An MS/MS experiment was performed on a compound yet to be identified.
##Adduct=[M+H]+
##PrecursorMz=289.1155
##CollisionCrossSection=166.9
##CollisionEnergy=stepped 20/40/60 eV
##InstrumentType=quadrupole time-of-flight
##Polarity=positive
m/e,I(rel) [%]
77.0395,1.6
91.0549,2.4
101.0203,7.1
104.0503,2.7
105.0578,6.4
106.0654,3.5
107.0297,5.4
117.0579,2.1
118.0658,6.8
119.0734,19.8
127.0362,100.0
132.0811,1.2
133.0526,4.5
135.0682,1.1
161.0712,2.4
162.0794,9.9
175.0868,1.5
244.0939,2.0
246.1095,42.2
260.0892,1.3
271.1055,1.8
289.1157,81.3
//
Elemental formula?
C16H14F2N2O
Annotation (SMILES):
O=C1NCCc2ccc(NCc3cc(F)cc(F)c3)cc21
